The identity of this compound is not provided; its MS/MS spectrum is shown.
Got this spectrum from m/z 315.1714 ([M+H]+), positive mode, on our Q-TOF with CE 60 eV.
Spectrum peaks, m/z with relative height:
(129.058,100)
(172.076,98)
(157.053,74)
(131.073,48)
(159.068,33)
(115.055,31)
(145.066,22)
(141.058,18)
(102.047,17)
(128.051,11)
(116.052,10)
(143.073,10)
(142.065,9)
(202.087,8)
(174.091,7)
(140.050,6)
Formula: C18H22N2O3
Smiles: COc1ccc2nc(C)c(C(=O)N(CCO)CC3CC3)cc2c1
